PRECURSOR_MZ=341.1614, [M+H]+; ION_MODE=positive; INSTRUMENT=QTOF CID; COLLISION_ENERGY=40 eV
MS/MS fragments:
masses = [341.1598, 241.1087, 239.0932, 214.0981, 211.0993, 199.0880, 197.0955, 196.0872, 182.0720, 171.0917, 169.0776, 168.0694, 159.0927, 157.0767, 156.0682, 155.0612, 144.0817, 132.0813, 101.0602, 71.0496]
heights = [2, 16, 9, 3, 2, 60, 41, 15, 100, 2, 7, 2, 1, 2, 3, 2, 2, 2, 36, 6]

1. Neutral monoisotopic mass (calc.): 340.1535
2. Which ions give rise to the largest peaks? 241.1087 C13H13N4O+, 239.0932 C13H11N4O+, 169.0776 C11H9N2+, 101.0602 C5H9O2+, 71.0496 C4H7O+
3. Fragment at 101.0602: C5H9O2+
4. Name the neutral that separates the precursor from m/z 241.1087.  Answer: C5H8O2
5. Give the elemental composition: C18H20N4O3
6. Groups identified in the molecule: methoxy; benzene ring; pyrazole
7. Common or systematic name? 2-(3-methoxyoxolan-3-yl)-5-[5-methyl-1-(2-methylphenyl)-1H-pyrazol-4-yl]-1,3,4-oxadiazole
8. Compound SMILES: COC1(c2nnc(-c3cnn(-c4ccccc4C)c3C)o2)CCOC1
